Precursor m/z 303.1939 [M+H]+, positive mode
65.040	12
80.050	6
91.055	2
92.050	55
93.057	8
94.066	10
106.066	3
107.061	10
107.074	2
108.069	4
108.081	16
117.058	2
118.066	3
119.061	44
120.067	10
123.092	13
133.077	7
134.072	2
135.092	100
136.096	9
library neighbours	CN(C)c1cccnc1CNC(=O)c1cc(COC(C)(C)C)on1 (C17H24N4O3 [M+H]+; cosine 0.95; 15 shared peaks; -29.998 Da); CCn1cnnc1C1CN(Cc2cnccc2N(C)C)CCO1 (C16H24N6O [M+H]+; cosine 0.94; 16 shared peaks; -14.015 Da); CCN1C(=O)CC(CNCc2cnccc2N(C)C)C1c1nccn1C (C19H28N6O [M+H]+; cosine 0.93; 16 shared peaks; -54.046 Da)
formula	C15H22N6O
groups	secondary amine; pyridine
smiles	c1(CNCC2CCC(c3ncn[nH]3)O2)cnccc1N(C)C
instrument	Bruker timsTOF Pro 2
collision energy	60 eV
ccs	168.2
